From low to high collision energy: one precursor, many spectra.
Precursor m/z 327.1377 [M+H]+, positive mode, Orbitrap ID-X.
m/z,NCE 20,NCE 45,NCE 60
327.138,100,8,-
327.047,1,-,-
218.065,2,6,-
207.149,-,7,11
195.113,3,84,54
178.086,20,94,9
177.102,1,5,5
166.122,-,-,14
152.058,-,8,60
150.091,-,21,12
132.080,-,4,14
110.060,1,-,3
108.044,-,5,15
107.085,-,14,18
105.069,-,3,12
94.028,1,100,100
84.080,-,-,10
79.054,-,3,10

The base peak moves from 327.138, C15H23N2O4S+, at the lowest energy to 94.028, C5H4NO+, at the highest.
- Top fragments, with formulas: 207.149 C12H19N2O+, 195.113 C10H15N2O2+, 178.086 C10H12NO2+, 152.058 C7H8N2O2+, 150.091 C9H12NO+, 132.080 C9H10N+, 108.044 C6H6NO+, 94.028 C5H4NO+
- What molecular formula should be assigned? C15H22N2O4S
- Propose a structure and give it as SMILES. CC(C)Cc1cc(C(=O)NC2(C)CCS(=O)(=O)C2)cc(=O)[nH]1
